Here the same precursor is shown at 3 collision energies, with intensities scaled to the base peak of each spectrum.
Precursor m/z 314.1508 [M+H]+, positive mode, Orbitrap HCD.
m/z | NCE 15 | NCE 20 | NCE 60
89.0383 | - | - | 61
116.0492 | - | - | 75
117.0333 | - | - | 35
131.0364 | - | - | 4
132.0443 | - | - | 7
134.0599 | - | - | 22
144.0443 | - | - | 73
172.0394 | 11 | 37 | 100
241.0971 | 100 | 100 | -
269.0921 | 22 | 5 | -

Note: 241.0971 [C14H13N2O2+] is the top peak at low CE, replaced by 172.0394 [C10H6NO2+] once the energy is high.
Fragments	269.0921 C15H13N2O3+; 241.0971 C14H13N2O2+; 172.0394 C10H6NO2+; 144.0443 C9H6NO+; 116.0492 C8H6N+
Formula	C17H19N3O3
Smiles	c1(-c2ccccc2)ncoc1C(=O)N1CCCC1C(=O)N(C)C
